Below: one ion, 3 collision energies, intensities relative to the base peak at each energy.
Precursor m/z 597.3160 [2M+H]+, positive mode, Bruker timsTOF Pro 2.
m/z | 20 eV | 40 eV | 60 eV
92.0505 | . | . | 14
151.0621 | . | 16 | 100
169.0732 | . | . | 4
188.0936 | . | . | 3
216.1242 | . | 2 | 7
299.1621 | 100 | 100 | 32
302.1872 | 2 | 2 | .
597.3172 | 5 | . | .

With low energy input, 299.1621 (C15H19N6O+) is the prominent product ion; with high energy input, 151.0621 (C6H7N4O+) is.
1. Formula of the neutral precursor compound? C15H18N6O
2. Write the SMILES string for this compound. C1CCn2nc(C(=O)N(Cc3cccnc3)C3CC3)nc2N1
